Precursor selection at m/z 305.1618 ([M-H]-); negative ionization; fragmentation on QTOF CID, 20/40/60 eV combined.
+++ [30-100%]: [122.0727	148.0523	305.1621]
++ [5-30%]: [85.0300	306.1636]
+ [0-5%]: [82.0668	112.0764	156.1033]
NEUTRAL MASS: 306.1692
FORMULA: C15H22N4O3
PRECURSOR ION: C15H21N4O3-
GROUPS: urea; morpholine
SMILES: C1C(C)OC2(CCOC2)CN1C(=O)Nc1cc(C)c(C)nn1
